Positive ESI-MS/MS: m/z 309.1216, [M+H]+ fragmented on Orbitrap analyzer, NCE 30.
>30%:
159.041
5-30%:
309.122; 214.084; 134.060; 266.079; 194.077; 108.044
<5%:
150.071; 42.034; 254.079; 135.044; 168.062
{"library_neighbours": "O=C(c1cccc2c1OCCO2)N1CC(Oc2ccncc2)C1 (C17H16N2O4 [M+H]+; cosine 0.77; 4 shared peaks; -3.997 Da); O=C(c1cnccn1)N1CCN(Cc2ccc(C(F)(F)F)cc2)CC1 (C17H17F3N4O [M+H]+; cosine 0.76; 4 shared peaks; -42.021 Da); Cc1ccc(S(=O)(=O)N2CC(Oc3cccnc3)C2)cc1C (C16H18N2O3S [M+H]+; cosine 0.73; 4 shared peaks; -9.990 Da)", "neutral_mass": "308.1136", "formula": "C16H15F3N2O", "fragments": "214.084 C11H11F3N+; 194.077 C11H10F2N+; 159.041 C8H6F3+; 150.071 C9H9FN+; 134.060 C8H8NO+; 108.044 C6H6NO+; 42.034 C2H4N+", "smiles": "FC(F)(F)c1ccccc1CN1CC(Oc2ccncc2)C1"}
